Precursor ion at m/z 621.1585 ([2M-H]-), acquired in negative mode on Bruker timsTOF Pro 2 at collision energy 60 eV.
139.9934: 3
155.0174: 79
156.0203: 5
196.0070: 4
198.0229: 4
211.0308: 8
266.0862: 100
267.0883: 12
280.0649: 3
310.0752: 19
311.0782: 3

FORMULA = C14H17NO5S
PRECURSOR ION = C28H33N2O10S2-
SMILES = CC1(C(=O)O)CCN(C(=O)c2ccc(S(C)(=O)=O)cc2)C1
